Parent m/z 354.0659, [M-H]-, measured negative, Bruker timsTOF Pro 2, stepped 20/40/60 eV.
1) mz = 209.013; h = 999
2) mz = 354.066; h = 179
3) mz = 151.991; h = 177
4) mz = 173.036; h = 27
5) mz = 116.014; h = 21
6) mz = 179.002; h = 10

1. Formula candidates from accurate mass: C18H14ClN3O3 (+2.3 ppm), C16H11ClFN7 (-4.7 ppm), C12H14F4N3O3P (+6.4 ppm), C12H21NO7S2 (-7.8 ppm); 118 CHNOPSFCl formulas within 10 ppm
2. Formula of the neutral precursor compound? C18H14ClN3O3
3. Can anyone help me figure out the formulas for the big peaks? 209.013 C9H6ClN2O2-, 151.991 C7H3ClNO-
4. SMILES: CNC(=O)c1ccc(Cl)cc1NC(=O)c1cc(-c2ccccc2)no1
